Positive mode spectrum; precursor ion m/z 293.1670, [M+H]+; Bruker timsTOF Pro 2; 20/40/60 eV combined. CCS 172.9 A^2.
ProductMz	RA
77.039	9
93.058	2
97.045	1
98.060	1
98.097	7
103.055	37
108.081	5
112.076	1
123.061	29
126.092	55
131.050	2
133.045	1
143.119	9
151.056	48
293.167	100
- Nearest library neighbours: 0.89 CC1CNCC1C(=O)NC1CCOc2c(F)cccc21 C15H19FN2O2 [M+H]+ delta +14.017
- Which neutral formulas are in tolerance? C15H26ClFO2 (-2.8 ppm), C16H21FN2O2 (+3.5 ppm), C19H20N2O (+7.4 ppm), C11H21F5N2O (+7.9 ppm); 17 CHNOPSFCl formulas within 10 ppm
- State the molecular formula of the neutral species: C16H21FN2O2
- Are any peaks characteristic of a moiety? 77.039 = phenyl
- What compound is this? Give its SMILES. CN1CCC(C(=O)NC2CCOc3c(F)cccc32)CC1
